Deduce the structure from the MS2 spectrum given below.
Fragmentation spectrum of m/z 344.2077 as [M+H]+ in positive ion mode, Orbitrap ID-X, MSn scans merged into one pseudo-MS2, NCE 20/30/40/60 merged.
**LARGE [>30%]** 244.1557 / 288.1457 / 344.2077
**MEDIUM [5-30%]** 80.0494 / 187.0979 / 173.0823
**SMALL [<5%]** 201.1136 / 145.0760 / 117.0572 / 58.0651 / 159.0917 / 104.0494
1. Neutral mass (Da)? 343.2008
2. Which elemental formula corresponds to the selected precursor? C18H26N5O2+
3. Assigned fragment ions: 288.1457 C14H18N5O2+, 244.1557 C13H18N5+, 80.0494 C5H6N+
4. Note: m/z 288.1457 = C14H18N5O2+
5. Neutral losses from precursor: C4H8 (butene) to 288.1457, C5H8O2 (a Boc group, as isobutene + CO2) to 244.1557
6. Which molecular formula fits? C18H25N5O2
7. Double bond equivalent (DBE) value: 9
8. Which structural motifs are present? carbamate; pyridine; pyrazole
9. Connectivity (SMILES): c1(-c2ccncc2)cc(N2CCCN(C(=O)OC(C)(C)C)CC2)n[nH]1
